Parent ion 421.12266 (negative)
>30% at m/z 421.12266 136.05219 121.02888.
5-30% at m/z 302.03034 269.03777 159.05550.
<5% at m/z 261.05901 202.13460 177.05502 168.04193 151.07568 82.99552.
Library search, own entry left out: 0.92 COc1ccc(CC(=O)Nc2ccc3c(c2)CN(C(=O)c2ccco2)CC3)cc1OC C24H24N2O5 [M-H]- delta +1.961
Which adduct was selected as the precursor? [M-H]-
Mass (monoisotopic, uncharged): 422.1300
Candidate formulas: C23H22N2O4S (-0.2 ppm), C13H26ClF3N6S2 (-0.4 ppm), C20H20F2N2O6 (+2.4 ppm), C15H26F3O8P (-4.3 ppm); 115 CHNOPSFCl formulas within 5 ppm
Best-fit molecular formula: C23H22N2O4S
What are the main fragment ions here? 269.03777 C14H9N2O2S-; 159.05550 C9H7N2O-; 136.05219 C8H8O2-; 121.02888 C7H5O2-; 82.99552 C4H3S-
Double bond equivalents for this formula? 14
Annotation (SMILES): COc1ccc(CC(=O)Nc2ccc3c(c2)N(C(=O)c2cccs2)CC3)cc1OC
Which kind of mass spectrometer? Orbitrap ID-X
Collision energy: merged NCE 20/30/60
